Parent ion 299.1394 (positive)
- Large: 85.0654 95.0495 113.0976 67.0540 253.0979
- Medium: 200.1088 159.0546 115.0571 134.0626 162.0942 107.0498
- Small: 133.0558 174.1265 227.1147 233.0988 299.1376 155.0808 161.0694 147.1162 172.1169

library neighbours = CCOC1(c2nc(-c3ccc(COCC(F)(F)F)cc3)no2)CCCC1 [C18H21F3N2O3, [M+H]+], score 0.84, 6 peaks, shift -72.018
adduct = [M+H]+
formula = C17H18N2O3
precursor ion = C17H19N2O3+
groups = benzene ring, furan
smiles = c12ccccc1cc(-c1noc(C3(OCC)CCCC3)n1)o2
name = 3-(1-benzofuran-2-yl)-5-(1-ethoxycyclopentyl)-1,2,4-oxadiazole
instrument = Bruker timsTOF Pro 2
collision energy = 20/40/60 eV combined
ccs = 171.8
